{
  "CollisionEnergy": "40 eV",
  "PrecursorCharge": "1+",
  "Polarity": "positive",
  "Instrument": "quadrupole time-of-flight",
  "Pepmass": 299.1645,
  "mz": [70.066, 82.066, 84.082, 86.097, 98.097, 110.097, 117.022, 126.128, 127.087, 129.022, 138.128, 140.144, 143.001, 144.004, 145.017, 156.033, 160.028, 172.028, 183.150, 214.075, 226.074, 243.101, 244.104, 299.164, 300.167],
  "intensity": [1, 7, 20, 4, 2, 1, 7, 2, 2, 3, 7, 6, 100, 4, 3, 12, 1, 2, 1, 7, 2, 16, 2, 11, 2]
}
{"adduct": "[M+H]+", "formula": "C14H23ClN4O", "smiles": "CC(C)CN1CCC(CNC(=O)c2c(Cl)cnn2C)C1"}
